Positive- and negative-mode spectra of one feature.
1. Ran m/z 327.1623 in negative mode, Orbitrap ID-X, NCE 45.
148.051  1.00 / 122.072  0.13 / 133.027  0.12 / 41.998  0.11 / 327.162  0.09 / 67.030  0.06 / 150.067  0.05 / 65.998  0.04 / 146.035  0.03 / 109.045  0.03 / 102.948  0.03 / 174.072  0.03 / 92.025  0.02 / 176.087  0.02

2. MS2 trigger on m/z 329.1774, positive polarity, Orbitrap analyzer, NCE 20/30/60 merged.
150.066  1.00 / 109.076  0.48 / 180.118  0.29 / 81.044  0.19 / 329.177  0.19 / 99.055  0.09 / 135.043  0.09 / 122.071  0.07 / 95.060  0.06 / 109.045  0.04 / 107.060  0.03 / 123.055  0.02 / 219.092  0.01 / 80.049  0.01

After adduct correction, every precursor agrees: 328.1696 from 327.1623 as [M-H]-; 328.1701 from 329.1774 as [M+H]+.
- Identify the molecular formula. C18H21FN4O
- Give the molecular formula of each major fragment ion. from the [M+H]+ precursor, 180.118 C11H15FN+, 150.066 C7H8N3O+, 109.076 C6H9N2+, 99.055 C4H7N2O+, 81.044 C4H5N2+
- Compound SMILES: CCc1ncc(NC(=O)N2CCC(Cc3ccc(F)cc3)C2)cn1
